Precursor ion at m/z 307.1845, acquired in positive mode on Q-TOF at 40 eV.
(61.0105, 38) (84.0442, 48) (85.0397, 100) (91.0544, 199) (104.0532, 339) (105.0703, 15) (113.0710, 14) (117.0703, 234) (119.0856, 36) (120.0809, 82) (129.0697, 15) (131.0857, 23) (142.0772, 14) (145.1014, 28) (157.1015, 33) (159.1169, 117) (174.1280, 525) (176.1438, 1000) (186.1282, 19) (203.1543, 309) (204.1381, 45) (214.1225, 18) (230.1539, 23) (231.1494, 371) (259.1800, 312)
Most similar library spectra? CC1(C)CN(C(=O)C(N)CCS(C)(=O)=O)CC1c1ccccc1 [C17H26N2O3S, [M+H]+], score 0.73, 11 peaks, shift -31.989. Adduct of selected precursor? [M+H]+. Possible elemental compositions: C17H26N2OS (+2.1 ppm), C9H22N8O4 (+2.7 ppm), C16H28ClFO2 (+3.4 ppm), C15H28FO3P (+4.0 ppm), C19H24F2O (-7.5 ppm); 20 CHNOPSFCl formulas within 10 ppm. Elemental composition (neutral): C17H26N2OS. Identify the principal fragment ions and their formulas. 259.1800 C16H23N2O+, 231.1494 C14H19N2O+, 203.1543 C13H19N2+, 176.1438 C12H18N+, 174.1280 C12H16N+, 117.0703 C9H9+, 104.0532 C4H10NS+, 91.0544 C7H7+. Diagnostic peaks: 91.0544 = benzyl/tropylium. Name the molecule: 2-amino-1-(3,3-dimethyl-4-phenylpyrrolidin-1-yl)-4-(methylsulfanyl)butan-1-one. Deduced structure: CSCCC(N)C(=O)N1CC(c2ccccc2)C(C)(C)C1.
